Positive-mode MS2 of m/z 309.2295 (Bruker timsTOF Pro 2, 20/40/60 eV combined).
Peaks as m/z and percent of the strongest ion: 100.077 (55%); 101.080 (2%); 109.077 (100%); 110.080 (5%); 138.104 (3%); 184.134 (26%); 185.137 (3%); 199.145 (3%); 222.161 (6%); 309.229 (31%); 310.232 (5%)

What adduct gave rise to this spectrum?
[M+H]+
Proposed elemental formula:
C16H28N4O2
Predicted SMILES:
Cc1cnn(C)c1CNCC1(N2CCOCC2)CCCOC1
